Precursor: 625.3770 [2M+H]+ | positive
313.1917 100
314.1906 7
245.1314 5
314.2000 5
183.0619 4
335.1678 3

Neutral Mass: 312.1838
Formula: C19H24N2O2
Smiles: O=C(Cc1noc2ccccc12)N(C1CCCC1)C1CCCC1
Instrument: Bruker timsTOF Pro 2
Collision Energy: 20 eV
Ccs: 248.8
